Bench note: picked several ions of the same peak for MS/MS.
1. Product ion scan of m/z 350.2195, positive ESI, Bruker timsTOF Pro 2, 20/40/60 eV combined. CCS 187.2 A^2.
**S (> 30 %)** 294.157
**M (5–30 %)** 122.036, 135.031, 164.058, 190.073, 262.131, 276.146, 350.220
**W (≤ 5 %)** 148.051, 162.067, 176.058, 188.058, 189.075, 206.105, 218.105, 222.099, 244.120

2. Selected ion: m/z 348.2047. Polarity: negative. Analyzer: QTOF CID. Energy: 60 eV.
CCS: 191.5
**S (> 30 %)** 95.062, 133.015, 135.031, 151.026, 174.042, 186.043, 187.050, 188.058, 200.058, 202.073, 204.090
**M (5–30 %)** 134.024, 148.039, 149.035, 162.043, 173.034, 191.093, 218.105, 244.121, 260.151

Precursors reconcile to 349.2122 from 350.2195 as [M+H]+; 349.2120 from 348.2047 as [M-H]-.
Formula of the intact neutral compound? C17H27N5O3
Exercise: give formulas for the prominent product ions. from the [M+H]+ precursor, 294.157 C13H20N5O3+; 262.131 C12H16N5O2+; 190.073 C8H8N5O+; 164.058 C6H6N5O+; 135.031 C5H3N4O+
Structure, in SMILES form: COCC1CN(c2nc3c(cnn3C(C)(C)C)c(=O)[nH]2)CC(C)(C)O1
